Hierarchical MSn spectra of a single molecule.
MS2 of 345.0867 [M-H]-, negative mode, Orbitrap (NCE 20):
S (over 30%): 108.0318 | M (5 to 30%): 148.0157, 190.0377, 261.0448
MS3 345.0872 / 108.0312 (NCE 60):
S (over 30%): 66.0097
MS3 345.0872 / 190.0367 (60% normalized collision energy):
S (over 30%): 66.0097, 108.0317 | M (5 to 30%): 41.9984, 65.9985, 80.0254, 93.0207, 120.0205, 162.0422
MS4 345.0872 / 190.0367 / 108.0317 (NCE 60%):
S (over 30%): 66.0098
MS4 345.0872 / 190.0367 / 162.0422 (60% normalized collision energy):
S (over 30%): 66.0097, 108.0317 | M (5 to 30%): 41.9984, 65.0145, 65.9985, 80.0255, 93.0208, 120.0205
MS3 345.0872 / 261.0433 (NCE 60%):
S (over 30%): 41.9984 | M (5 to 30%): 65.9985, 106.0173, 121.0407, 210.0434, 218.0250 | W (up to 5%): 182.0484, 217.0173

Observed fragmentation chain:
C15H14ClN6O2-, minus C12H12ClNO2 gives C3H2N5-
C15H14ClN6O2-, minus C8H10ClN gives C7H4N5O2-, minus C4H2O2 gives C3H2N5-
C15H14ClN6O2-, minus C8H10ClN gives C7H4N5O2-, minus CO gives C6H4N5O-
C15H14ClN6O2-, minus C2H4N4 gives C13H10ClN2O2-
formula	C15H15ClN6O2
smiles	c1n[nH]c(-c2noc(CCC(=O)N(C)Cc3ccc(Cl)cc3)n2)n1
